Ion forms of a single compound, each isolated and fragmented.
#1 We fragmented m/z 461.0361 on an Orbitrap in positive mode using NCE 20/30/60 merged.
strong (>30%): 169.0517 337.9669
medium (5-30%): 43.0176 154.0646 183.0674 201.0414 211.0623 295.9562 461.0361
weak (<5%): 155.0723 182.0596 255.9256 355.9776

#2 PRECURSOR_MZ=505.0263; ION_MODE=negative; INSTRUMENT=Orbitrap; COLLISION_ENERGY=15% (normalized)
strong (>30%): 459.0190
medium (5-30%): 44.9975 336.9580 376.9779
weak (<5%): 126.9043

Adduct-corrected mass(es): 460.0288 from 461.0361 as [M+H]+, 460.0281 from 505.0263 as [M+HCOO]-.
Formula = C20H17IN2O3
Fragments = from the [M+HCOO]- precursor, 459.0190 C20H16IN2O3-, 376.9779 C15H10IN2O2-
Smiles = COc1ccc(N2C(=O)c3cc(I)ccc3NC2c2ccc(C)o2)cc1
